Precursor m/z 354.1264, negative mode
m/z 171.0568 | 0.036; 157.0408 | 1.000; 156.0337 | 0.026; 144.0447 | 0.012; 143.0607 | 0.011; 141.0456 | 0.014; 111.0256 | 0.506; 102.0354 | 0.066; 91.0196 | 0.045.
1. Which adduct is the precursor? [M-H]-
2. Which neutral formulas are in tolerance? C19H18FN3O3 (+1.3 ppm), C11H25N5O4S2 (-3.2 ppm), C16H25ClF3NS (-3.3 ppm), C27H17N (-6.8 ppm), C10H22ClN7O5 (-9.6 ppm); 71 CHNOPSFCl formulas within 10 ppm
3. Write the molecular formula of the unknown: C19H18FN3O3
4. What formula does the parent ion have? C19H17FN3O3-
5. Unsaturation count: 12
6. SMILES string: N#Cc1c2c(cn(CC(=O)NCCOc3ccc(F)cc3)c1=O)CCC2
7. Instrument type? Bruker timsTOF Pro 2
8. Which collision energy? 60 eV
9. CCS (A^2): 181.2
